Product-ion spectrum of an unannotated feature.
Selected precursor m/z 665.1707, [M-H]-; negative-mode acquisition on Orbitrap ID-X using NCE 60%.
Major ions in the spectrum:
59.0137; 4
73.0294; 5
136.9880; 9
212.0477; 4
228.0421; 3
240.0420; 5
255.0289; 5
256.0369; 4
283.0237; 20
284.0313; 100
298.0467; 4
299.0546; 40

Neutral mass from [M-H]-: 665.1707 + 1.0073 = 666.1780 Da.
638 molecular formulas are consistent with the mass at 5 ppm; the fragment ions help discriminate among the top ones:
C29H37F3O10S2 -0.1 ppm, 100%
C37H27N6O5P -0.1 ppm, 100%
C30H34O17 -2.4 ppm, 100%
Fragment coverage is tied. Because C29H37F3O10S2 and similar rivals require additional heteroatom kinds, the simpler C30H34O17 is chosen (-2.4 ppm; RDBE 14).
Working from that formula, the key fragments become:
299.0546 C16H11O6-, loss of C14H22O11
284.0313 C15H8O6-, loss of C15H25O11
283.0237 C15H7O6-, loss of C15H26O11
255.0289 C14H7O5-, loss of C16H26O12
240.0420 C14H8O4-, loss of C16H25O13
Assign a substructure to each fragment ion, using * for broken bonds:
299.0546 *Oc1cc(O)c2c(=O)cc(-c3ccc(OC)cc3)oc2c1O
284.0313 *Oc1ccc(-c2cc(=O)c3c(O)cc(O*)c(O)c3o2)cc1
283.0237 *Oc1ccc(-c2cc(=O)c3c(O)cc(O*)c(O)c3o2)cc1
Annotated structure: 7-[2-O-(6-O-Acetyl-beta-D-allopyranosyl)-beta-D-glucopyranosyloxy]-5,8-dihydroxy-4'-methoxyflavone (C30H34O17), COc1ccc(-c2cc(=O)c3c(O)cc(OC4OC(CO)C(O)C(O)C4OC4OC(COC(C)=O)C(O)C(O)C4O)c(O)c3o2)cc1
Pathway, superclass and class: Shikimates and Phenylpropanoids; Flavonoids
